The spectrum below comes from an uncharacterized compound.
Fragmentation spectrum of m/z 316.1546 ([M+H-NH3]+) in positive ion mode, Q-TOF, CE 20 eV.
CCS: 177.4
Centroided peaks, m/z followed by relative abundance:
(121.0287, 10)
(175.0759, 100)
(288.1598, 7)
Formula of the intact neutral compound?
C18H24N2O4
Structural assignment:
COCC1(C(N)=O)CCCN1C(=O)c1ccc(OC2CCC2)cc1
What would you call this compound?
1-(4-cyclobutoxybenzoyl)-2-(methoxymethyl)pyrrolidine-2-carboxamide
